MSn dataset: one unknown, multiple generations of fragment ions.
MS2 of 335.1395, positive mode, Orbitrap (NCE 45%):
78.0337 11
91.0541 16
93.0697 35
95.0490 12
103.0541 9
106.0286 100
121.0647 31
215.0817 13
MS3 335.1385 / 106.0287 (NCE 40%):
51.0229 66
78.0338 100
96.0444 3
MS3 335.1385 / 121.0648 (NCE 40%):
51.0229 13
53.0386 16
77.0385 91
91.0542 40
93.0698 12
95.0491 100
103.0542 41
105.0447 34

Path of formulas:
C20H19N2O3+, minus C14H15NO2 gives C6H4NO+
C20H19N2O3+, minus C12H10N2O2 gives C8H9O+
adduct	[M+H]+
formula	C20H18N2O3
smiles	O=C(Nc1cccc(OCCOc2ccccc2)c1)c1cccnc1
